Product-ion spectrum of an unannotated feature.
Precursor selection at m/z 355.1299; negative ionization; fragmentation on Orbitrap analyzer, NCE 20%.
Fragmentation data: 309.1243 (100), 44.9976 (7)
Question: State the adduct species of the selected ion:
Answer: [M+HCOO]-
Question: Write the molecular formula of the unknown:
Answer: C18H18N2O3
Question: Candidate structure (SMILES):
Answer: CC(=O)Nc1ccc(C(=O)NCC2COc3ccccc32)cc1
Question: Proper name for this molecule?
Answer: N-[(2,3-dihydro-1-benzofuran-3-yl)methyl]-4-acetamidobenzamide
